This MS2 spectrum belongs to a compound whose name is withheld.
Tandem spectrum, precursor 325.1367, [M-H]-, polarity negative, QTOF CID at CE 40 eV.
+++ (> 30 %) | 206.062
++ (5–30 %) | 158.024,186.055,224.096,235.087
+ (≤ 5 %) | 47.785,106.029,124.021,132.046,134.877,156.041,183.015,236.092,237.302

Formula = C16H20F2N2O3
Smiles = c1(NC(=O)C2CCCO2)c(F)cc(C(=O)NCC(C)C)cc1F
Name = (2R)-N-{2,6-difluoro-4-[(2-methylpropyl)carbamoyl]phenyl}oxolane-2-carboxamide
